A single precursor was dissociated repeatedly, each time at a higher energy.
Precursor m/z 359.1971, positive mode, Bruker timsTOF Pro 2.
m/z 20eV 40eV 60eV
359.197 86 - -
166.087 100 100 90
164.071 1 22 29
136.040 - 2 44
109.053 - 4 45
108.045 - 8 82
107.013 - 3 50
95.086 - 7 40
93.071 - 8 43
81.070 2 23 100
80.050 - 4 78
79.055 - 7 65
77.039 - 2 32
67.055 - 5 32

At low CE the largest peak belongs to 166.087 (C9H12NO2+); by high CE, 81.070 (C6H9+) is largest.
adduct	[M+H]+
fragments	166.087 C9H12NO2+; 164.071 C9H10NO2+; 136.040 C7H6NO2+; 109.053 C6H7NO+; 108.045 C6H6NO+; 107.013 C6H3O2+; 95.086 C7H11+; 93.071 C7H9+
formula	C20H26N2O4
smiles	O=C(NCCC1CC2CCC1C2)C(=O)Nc1ccc2c(c1)OCCCO2
